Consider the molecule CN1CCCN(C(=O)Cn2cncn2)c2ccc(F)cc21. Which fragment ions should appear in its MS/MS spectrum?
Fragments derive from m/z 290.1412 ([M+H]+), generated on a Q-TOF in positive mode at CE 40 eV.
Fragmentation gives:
110.0360:886 136.0564:567 150.0684:440 151.0695:631 153.0828:287 165.0833:999 166.0906:403 206.0861:858
CCS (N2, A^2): 168.8
